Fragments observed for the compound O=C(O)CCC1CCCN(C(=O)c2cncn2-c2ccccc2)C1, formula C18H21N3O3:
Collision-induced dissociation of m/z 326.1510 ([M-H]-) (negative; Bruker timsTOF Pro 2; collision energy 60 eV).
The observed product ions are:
over 30% at m/z 92.050.
5 to 30% at m/z 102.035; 119.051; 143.061; 169.038; 184.014; 197.026.
Collision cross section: 184.6
